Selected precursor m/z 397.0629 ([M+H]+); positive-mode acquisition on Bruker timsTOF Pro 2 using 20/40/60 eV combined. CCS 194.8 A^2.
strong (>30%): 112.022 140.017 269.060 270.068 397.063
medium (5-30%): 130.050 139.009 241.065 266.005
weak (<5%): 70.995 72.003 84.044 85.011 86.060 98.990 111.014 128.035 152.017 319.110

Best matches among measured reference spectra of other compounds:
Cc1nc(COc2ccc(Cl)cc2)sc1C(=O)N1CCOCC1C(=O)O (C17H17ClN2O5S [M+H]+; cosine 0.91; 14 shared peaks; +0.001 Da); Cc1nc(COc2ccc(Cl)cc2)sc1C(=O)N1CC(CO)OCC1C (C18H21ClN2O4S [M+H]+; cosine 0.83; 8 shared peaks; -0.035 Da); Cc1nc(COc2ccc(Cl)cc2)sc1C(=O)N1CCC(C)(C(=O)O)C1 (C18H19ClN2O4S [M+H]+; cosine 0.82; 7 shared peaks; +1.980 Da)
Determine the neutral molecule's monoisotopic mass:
396.0547
Which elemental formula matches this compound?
C17H17ClN2O5S
SMILES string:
Cc1nc(COc2ccc(Cl)cc2)sc1C(=O)N1CCOC(C(=O)O)C1
Identified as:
4-{2-[(4-chlorophenoxy)methyl]-4-methyl-1,3-thiazole-5-carbonyl}morpholine-2-carboxylic acid
